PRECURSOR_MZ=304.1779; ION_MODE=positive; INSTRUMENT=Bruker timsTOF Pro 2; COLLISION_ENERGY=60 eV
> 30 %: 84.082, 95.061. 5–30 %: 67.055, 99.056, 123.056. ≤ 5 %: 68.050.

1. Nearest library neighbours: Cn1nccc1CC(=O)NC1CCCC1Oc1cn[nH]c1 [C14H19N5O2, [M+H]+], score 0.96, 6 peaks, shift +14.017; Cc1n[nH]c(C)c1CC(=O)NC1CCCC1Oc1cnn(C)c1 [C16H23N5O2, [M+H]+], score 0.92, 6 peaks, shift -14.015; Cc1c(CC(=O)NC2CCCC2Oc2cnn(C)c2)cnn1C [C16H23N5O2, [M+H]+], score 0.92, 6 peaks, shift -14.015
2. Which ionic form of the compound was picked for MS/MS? [M+H]+
3. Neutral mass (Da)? 303.1695
4. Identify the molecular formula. C15H21N5O2
5. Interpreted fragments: 123.056 C6H7N2O+; 95.061 C5H7N2+; 84.082 C5H10N+
6. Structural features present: amide; pyrazole
7. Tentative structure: Cn1cc(OC2CCCC2NC(=O)Cc2ccnn2C)cn1
